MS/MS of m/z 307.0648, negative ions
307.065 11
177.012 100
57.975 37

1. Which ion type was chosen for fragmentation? [M-H]-
2. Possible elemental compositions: C18H13ClN2O (+1.4 ppm), C9H9FN10S (+1.4 ppm), C8H16N6O3S2 (-1.5 ppm), C16H12N4OS (-3.6 ppm), C16H18ClO2P (-4.0 ppm); 34 CHNOPSFCl formulas within 5 ppm
3. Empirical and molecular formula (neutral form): C16H12N4OS
4. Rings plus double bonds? 13
5. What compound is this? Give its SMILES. O=c1nc(SCc2nc3ccccc3[nH]2)[nH]c2ccccc12
6. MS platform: Orbitrap ID-X
7. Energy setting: stepped or merged NCE 20/30/60
